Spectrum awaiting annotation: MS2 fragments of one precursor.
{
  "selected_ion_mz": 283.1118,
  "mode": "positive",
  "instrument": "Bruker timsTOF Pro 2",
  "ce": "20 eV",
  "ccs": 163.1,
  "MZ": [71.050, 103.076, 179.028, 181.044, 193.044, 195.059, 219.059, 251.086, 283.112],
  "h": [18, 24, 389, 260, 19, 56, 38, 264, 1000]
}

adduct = [M+H]+
neutral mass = 282.1038
precursor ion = C13H19N2O3S+
fragments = 251.086 C12H15N2O2S+, 219.059 C11H11N2OS+, 195.059 C9H11N2OS+, 181.044 C8H9N2OS+, 179.028 C8H7N2OS+
neutral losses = CH4O (methanol) to 251.086
formula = C13H18N2O3S
rdbe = 6
groups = methoxy; thioether; benzene ring; imidazole
smiles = COCC(CSc1nc2ccc(OC)cc2[nH]1)OC
name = 2-[(2,3-dimethoxypropyl)sulfanyl]-6-methoxy-1H-1,3-benzodiazole
